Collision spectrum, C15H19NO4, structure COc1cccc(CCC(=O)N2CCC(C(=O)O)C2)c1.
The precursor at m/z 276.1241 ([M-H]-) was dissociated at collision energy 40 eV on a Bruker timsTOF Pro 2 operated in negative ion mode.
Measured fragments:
(103.0544, 6) C8H7-
(114.0554, 100) C5H8NO2-
(119.0500, 8) C8H7O-
(130.0653, 4) C9H8N-
(146.0381, 5) C9H6O2-
(161.0609, 22) C10H9O2-
(178.0866, 61) C10H12NO2-
Ion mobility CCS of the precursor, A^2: 188.4
